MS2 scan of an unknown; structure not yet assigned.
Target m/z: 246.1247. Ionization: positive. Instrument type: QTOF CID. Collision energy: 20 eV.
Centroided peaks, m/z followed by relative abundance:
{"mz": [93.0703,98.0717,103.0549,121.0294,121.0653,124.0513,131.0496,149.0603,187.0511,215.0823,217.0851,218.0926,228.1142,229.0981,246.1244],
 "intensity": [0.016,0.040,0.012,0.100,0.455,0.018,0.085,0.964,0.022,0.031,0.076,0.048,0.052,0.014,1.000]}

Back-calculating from [M+H]+, 246.1247 - 1.0073 yields a neutral mass of 245.1174 Da.
We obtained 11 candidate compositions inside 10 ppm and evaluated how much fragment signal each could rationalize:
C5H17ClFN7O +2.9 ppm, 42%
C13H15N3O2 +4.1 ppm, 100%
C8H16ClN7 +7.6 ppm, 41%
Going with C13H15N3O2 here - most fragments fit it, +4.1 ppm off, RDBE 8.
Going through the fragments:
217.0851 C11H11N3O2+, loss of C2H5
149.0603 C9H9O2+, loss of C4H7N3
131.0496 C9H7O+, loss of C4H9N3O
121.0653 C8H9O+, loss of C5H7N3O
121.0294 C7H5O2+, loss of C6H11N3
Fragments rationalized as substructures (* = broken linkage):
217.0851 *Oc1ccccc1C(=O)Nc1cnn(C)c1
149.0603 *C(=O)c1ccccc1OCC
121.0653 *c1ccccc1OCC
121.0294 *Oc1ccccc1C(*)=O
Best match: 2-ethoxy-N-(1-methyl-1H-pyrazol-4-yl)benzamide (C13H15N3O2), SMILES CCOc1ccccc1C(=O)Nc1cnn(C)c1
